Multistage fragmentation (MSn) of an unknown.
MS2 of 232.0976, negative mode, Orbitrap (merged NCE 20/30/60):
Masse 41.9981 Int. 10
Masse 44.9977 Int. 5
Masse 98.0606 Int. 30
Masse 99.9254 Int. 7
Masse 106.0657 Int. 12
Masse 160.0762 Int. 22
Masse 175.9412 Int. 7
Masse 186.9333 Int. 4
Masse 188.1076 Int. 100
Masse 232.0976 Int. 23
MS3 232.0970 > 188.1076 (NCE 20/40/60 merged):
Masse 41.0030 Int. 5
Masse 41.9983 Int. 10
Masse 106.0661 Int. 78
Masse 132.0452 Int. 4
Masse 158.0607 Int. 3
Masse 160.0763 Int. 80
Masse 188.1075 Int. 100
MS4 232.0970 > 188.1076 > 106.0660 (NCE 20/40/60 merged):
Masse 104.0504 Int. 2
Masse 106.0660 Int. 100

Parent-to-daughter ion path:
C13H14NO3- -(CO2)-> C12H14NO- -(C5H6O)-> C7H8N-
{"adduct": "[M-H]-", "formula": "C13H15NO3", "smiles": "Cc1ccc(NC(=O)C2CCC2)cc1C(=O)O"}
